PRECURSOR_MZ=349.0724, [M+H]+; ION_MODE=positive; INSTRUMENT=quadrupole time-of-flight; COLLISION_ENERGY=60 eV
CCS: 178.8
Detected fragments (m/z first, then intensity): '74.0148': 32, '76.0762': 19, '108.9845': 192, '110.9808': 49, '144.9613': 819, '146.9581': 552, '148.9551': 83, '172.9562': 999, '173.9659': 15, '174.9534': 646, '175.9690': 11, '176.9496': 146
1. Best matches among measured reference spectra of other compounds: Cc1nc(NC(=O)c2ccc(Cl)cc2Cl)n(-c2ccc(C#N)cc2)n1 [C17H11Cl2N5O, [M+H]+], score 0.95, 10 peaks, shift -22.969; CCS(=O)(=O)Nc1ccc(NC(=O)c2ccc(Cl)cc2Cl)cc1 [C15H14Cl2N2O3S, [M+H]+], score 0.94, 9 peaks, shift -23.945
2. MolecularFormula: C14H18Cl2N2O4
3. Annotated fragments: 172.9562 C7H3Cl2O+; 144.9613 C6H3Cl2+; 108.9845 C6H2Cl+; 74.0148 C6H2+
4. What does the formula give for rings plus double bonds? 6
5. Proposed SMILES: CC(O)CNC(=O)C(NC(=O)c1cc(Cl)ccc1Cl)C(C)O
